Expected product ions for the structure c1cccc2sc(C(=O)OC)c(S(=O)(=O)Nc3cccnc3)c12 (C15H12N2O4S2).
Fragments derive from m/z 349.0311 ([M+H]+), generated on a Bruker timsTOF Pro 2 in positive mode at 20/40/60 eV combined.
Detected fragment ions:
major, over 30%: 121.0405 175.9936 [C9H4O2S+] 254.9781 [C10H7O4S2+] 317.0054 [C14H9N2O3S2+] 349.0319 [C15H13N2O4S2+]. moderate, 5 to 30%: 79.0419 [C5H5N+] 94.0531 [C5H6N2+] 120.0036 141.0126 [C5H5N2OS+] 235.0325 253.0432 319.0023.
CCS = 176.4
